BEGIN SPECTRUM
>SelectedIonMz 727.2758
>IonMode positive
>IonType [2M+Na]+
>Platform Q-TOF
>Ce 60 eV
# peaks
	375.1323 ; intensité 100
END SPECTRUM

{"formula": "C20H20N2O4"}
